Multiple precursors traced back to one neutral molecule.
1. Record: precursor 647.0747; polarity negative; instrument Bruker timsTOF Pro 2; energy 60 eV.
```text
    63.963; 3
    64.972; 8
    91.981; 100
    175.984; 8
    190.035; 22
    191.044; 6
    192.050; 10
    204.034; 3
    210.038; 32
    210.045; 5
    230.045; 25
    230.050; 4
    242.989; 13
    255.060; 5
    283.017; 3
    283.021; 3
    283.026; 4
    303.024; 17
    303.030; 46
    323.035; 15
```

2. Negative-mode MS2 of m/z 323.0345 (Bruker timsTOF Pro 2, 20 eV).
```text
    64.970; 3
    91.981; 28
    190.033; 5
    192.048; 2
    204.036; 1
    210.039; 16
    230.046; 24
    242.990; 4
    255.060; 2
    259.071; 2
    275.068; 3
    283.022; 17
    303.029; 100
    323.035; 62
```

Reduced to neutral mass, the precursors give 324.0410 from 647.0747 as [2M-H]-, 324.0418 from 323.0345 as [M-H]-.
1. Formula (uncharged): C11H14F2N2O3S2
2. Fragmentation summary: from the [2M-H]- precursor, 175.984 C5H6NO2S2-; 91.981 CH2NO2S-; 64.972 HO2S-
3. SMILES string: CNS(=O)(=O)c1csc(C(=O)N(CC(F)F)C2CC2)c1
